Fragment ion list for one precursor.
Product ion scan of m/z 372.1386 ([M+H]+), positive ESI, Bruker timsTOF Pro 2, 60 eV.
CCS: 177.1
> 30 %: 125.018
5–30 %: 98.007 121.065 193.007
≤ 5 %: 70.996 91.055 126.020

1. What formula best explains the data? C19H21N3O3S
2. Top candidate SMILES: n1cc(C(=O)NC(C)CCc2ccc(OC)cc2)c(=O)n2c(C)csc12
